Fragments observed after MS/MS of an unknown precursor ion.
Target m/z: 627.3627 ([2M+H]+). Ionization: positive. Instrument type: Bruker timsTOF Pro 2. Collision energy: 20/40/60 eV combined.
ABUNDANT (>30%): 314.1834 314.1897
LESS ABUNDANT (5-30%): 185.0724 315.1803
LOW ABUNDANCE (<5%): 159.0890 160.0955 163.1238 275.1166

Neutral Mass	313.1790
Formula	C18H23N3O2
Name	4-[3-(methoxymethyl)piperidine-1-carbonyl]-N-methylquinolin-2-amine
Smiles	CNc1cc(C(=O)N2CCCC(COC)C2)c2ccccc2n1
